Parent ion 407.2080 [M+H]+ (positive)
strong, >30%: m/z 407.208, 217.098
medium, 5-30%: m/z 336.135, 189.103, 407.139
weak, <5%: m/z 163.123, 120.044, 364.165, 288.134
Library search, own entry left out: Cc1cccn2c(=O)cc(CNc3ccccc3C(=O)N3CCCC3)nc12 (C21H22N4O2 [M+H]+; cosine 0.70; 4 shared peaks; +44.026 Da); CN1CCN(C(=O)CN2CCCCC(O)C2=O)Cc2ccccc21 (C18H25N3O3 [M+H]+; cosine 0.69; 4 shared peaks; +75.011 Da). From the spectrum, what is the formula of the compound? C23H26N4O3. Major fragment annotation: 336.135 C19H18N3O3+, 217.098 C12H13N2O2+, 189.103 C11H13N2O+, 163.123 C10H15N2+. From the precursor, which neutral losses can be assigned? C4H9N (pyrrolidine) to 336.135. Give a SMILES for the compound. O=C(Nc1ccc(C(=O)N2CCCC2)cc1)C(=O)N1CCN(c2ccccc2)CC1. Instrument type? Orbitrap ID-X. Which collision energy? NCE 20%.
